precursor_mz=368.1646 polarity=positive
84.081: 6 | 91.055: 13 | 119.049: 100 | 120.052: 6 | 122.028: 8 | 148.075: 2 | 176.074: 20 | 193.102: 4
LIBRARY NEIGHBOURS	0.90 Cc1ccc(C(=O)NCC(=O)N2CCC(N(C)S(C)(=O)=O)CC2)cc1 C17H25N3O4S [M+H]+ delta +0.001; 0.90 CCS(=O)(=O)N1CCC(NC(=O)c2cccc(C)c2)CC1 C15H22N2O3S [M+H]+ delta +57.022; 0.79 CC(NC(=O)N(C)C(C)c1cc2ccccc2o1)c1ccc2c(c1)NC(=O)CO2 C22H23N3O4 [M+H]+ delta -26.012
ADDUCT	[M+H]+
NEUTRAL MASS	367.1566
CANDIDATE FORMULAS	C17H25N3O4S (+2.0 ppm), C8H24F3N9S2 (+6.8 ppm), C14H26ClF4NO3 (+9.8 ppm); 71 CHNOPSFCl formulas within 10 ppm
FORMULA	C17H25N3O4S
PRECURSOR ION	C17H26N3O4S+
SMILES	CCS(=O)(=O)N1CCC(NC(=O)CNC(=O)c2ccc(C)cc2)CC1
INSTRUMENT	Bruker timsTOF Pro 2
COLLISION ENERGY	40 eV
CCS	185.8
